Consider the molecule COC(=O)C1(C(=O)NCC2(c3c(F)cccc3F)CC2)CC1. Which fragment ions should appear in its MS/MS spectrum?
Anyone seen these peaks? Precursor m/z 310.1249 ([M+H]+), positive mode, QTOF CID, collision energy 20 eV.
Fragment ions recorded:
MAJOR, over 30% at m/z 167.0675 [C10H9F2+] 144.0664 [C6H10NO3+] 127.0395 [C6H7O3+].
MODERATE, 5 to 30% at m/z 310.1253 [C16H18F2NO3+] 278.0990 [C15H14F2NO2+] 210.0731 [C11H10F2NO+] 95.0136.
MINOR, up to 5% at m/z 292.1127 [C16H16F2NO2+] 139.0357 [C8H5F2+] 124.0402.
CCS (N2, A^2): 165.9
